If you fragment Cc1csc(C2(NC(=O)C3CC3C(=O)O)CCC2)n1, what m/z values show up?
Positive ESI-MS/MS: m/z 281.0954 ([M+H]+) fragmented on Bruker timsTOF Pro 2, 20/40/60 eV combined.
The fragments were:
strong (>30%): 137.030 [C7H7NS+] 152.053 [C8H10NS+]
medium (5-30%): 112.022 [C5H6NS+] 154.050 [C7H8NO3+] 281.096 [C13H17N2O3S+]
weak (<5%): 113.026 118.065 [C8H8N+] 119.073 [C8H9N+] 136.022 [C7H6NS+] 139.026 [C6H5NO3+] 141.049 [C6H9N2S+] 150.038 [C8H8NS+]
CCS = 166.5
